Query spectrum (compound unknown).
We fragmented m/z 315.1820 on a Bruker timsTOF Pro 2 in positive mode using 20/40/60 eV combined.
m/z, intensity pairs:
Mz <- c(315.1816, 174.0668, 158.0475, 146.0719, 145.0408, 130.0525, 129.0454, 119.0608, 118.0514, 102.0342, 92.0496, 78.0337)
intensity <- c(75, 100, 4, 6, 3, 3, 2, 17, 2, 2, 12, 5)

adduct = [M+H]+
formula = C17H22N4O2
smiles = NCc1ccc2nc(C(=O)N3CCC(C4(O)CC4)CC3)cn2c1
name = 1-{1-[6-(aminomethyl)imidazo[1,2-a]pyridine-2-carbonyl]piperidin-4-yl}cyclopropan-1-ol
